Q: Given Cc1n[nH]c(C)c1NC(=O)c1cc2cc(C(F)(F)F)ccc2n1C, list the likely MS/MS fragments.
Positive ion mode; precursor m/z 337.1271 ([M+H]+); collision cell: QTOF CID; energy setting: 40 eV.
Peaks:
[95.061, 76][C5H7N2+]  [110.072, 393][C5H8N3+]  [131.074, 79]  [138.067, 999][C6H8N3O+]  [157.027, 134]  [180.063, 229]  [200.069, 431][C10H9F3N+]  [226.048, 597][C11H7F3NO+]
